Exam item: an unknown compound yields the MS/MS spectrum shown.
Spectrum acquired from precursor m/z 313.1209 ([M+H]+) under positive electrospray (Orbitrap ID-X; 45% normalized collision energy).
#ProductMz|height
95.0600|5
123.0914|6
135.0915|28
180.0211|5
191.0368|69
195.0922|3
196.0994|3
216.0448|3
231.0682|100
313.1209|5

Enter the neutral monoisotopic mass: 312.1142. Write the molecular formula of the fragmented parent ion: C17H18ClN4+. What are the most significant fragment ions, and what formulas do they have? 231.0682 C13H12ClN2+; 191.0368 C10H8ClN2+; 135.0915 C8H11N2+; 123.0914 C7H11N2+; 95.0600 C5H7N2+. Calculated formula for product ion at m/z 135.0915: C8H11N2+. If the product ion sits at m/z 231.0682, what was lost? C4H6N2. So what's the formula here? C17H17ClN4. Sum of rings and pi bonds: 11. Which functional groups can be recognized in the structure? benzene ring, pyridine, pyrazole, aryl chloride. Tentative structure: Cc1cnn(CC2CN(c3ccc4cc(Cl)ccc4n3)C2)c1.
